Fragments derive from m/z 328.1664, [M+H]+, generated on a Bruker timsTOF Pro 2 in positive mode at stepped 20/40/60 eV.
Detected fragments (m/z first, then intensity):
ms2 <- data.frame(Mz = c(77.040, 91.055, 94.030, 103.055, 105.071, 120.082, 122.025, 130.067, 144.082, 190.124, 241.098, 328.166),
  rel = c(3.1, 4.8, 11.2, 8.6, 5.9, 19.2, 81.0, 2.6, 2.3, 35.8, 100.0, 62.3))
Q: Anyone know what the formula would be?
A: C18H21N3O3
Q: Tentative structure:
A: O=C(NC(CN1CCOCC1)c1ccccc1)c1ccc(O)nc1
